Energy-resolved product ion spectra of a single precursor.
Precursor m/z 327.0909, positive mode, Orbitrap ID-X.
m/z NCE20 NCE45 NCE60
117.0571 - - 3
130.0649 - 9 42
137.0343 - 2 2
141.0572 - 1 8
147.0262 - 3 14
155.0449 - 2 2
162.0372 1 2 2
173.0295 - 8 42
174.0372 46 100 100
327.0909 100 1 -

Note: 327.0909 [C16H15N4O2S+] is the top peak at low CE, replaced by 174.0372 [C10H8NS+] once the energy is high.
By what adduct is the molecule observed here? [M+H]+. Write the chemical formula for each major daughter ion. 174.0372 C10H8NS+, 173.0295 C10H7NS+. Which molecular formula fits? C16H14N4O2S. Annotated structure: Cn1nc(C(=O)NCc2cccnc2-c2cccs2)ccc1=O.
